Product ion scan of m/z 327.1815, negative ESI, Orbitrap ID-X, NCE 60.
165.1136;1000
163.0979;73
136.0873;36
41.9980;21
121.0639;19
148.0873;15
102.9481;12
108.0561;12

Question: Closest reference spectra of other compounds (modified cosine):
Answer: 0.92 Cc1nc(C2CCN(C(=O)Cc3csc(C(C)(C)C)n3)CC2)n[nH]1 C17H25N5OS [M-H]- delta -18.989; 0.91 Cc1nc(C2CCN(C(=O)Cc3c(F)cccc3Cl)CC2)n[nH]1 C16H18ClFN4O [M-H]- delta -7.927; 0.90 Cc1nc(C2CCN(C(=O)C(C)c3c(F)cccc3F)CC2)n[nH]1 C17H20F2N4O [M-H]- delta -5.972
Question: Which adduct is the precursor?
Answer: [M-H]-
Question: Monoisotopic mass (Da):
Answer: 328.1899
Question: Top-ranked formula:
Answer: C18H24N4O2
Question: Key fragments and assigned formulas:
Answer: 165.1136 C8H13N4-, 163.0979 C8H11N4-, 136.0873 C7H10N3-
Question: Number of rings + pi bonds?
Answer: 9
Question: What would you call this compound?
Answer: 3-(3-METHOXYPHENYL)-1-[4-(5-METHYL-4H-1,2,4-TRIAZOL-3-YL)PIPERIDIN-1-YL]PROPAN-1-ONE
Question: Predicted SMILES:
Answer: COc1cccc(CCC(=O)N2CCC(c3n[nH]c(C)n3)CC2)c1
